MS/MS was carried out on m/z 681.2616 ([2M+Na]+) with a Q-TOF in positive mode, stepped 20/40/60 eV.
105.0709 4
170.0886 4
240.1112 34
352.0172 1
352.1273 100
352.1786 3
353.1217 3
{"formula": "C17H19N3O4", "precursor_ion": "C34H38N6NaO8+", "name": "2-{[(4-oxo-3,4-dihydroquinazolin-2-yl)methyl](propan-2-yl)carbamoyl}cyclopropane-1-carboxylic acid", "smiles": "c1cccc2c(=O)[nH]c(CN(C(=O)C3CC3C(=O)O)C(C)C)nc12"}
